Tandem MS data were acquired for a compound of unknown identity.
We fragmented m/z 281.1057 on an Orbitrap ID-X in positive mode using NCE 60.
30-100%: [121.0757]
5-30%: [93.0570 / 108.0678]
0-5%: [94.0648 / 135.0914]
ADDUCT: [M+H]+
FORMULA: C12H16N4O2S
SMILES: CCN(c1cccnc1C)S(=O)(=O)c1ccnn1C
